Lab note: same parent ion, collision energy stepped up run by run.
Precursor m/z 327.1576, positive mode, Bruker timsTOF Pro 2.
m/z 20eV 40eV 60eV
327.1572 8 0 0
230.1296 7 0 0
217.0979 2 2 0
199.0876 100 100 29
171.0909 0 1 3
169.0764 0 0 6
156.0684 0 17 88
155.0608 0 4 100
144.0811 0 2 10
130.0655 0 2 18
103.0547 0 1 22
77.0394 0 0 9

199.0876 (C12H11N2O+) dominates at low energy and 155.0608 (C10H7N2+) at high energy.
In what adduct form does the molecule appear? [M+H]+
Label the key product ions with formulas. 199.0876 C12H11N2O+; 156.0684 C10H8N2+; 155.0608 C10H7N2+
What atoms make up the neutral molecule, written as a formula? C16H18N6O2
Which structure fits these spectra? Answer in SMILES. Cc1ccc(-n2nc(C(=O)N(C)Cc3n[nH]c(=O)[nH]3)cc2C)cc1
